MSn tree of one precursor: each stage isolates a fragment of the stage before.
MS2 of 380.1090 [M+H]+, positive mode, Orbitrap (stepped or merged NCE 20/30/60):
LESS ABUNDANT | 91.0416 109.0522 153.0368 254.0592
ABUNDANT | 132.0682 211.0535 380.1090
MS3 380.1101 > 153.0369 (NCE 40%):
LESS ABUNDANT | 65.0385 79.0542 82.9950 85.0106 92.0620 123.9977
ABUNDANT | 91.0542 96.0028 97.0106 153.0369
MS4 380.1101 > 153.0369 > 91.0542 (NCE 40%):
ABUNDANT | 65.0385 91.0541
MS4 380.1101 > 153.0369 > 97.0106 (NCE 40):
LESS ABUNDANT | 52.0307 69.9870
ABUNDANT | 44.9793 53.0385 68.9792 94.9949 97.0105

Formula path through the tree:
C17H22N3O3S2+ -(C9H13N3O2S)-> C8H9OS+ -(CH2OS)-> C7H7+
C17H22N3O3S2+ -(C9H13N3O2S)-> C8H9OS+ -(C3H4O)-> C5H5S+
formula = C17H21N3O3S2
smiles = CCCc1cc(C(=O)NN=C(C)c2ccc(NS(C)(=O)=O)cc2)cs1
name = N-(4-{N-[(5-propyl-3-thienyl)carbonyl]ethanehydrazonoyl}phenyl)methanesulfonamide
